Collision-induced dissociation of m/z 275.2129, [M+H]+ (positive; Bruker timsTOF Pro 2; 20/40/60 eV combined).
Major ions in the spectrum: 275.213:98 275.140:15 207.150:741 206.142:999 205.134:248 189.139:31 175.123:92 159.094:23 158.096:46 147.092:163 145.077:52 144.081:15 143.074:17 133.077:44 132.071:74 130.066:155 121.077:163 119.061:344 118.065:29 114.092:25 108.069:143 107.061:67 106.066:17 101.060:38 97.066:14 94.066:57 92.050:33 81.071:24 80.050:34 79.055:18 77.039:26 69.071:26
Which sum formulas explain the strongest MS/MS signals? 207.150 C12H19N2O+, 206.142 C12H18N2O+, 205.134 C12H17N2O+, 147.092 C9H11N2+, 130.066 C9H8N+, 121.077 C7H9N2+, 119.061 C7H7N2+, 108.069 C6H8N2+. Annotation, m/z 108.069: C6H8N2+. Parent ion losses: C5H8 (isoprene (C5H8)) to 207.150. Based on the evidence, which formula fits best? C17H26N2O. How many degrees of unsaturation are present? 6. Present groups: alcohol; aniline nitrogen; benzene ring; piperidine; prenyl. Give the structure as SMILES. CC(C)=CCNc1ccccc1N1CCC(CO)CC1. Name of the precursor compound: (1-{2-[(3-methylbut-2-en-1-yl)amino]phenyl}piperidin-4-yl)methanol.
